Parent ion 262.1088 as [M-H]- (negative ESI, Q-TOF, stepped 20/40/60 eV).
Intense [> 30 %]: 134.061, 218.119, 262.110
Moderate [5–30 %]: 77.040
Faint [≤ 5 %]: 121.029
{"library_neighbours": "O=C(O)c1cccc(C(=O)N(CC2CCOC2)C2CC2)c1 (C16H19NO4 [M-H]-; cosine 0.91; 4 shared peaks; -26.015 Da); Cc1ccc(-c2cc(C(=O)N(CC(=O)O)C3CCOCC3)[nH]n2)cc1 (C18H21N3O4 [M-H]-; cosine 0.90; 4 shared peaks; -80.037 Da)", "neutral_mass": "263.1158", "candidate_formulas": "C14H17NO4 (+1.2 ppm), C7H17N7O2S (-1.4 ppm), C7H14F5N5 (-3.3 ppm), C15H13N5 (-3.9 ppm), C12H22FNS2 (-6.4 ppm); 14 CHNOPSFCl formulas within 10 ppm", "formula": "C14H17NO4", "fragments": "218.119 C13H16NO2-; 134.061 C8H8NO-; 77.040 C6H5-", "smiles": "CN(CC1CCOC1)C(=O)c1cccc(C(=O)O)c1"}
